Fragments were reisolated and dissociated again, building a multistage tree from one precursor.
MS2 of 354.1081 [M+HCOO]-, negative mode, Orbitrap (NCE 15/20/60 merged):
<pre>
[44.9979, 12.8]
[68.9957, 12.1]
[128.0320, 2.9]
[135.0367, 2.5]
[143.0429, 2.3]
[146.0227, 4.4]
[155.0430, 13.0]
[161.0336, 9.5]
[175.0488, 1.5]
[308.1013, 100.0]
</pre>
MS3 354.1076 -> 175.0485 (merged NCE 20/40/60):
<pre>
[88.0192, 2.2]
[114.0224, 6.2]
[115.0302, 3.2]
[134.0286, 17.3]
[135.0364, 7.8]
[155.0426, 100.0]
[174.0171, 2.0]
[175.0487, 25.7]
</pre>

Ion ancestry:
C16H15F3N3O3- -(C9H9NO3)-> C7H6F3N2-
1. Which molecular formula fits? C15H14F3N3O
2. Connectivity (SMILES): O=C(CNc1ccc(C(F)(F)F)cn1)NCc1ccccc1
